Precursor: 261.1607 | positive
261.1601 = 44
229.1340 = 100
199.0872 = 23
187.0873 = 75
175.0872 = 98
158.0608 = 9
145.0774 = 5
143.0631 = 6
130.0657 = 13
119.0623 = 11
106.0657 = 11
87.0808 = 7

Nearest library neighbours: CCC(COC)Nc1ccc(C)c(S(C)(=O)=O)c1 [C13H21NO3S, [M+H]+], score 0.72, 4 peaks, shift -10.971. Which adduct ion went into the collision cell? [M+H]+. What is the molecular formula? C15H20N2O2. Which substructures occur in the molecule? methoxy, aniline nitrogen, benzene ring. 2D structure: CCC(COC)Nc1cccc(-c2nc(C)co2)c1. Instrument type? Bruker timsTOF Pro 2. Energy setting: 20/40/60 eV combined. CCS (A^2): 163.8.
